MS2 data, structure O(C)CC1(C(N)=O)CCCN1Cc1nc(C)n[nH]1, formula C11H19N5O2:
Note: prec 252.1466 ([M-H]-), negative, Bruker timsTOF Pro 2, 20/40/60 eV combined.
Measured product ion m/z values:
strong (>30%): 157.098 [C7H13N2O2-] 252.148 [C11H18N5O2-]
medium (5-30%): 95.050 [C6H7O-] 108.046 [C6H6NO-] 109.052 [C4H5N4-] 177.114 [C9H13N4-] 220.123 [C10H14N5O-]
weak (<5%): 94.041 [C4H4N3-] 107.042 162.053
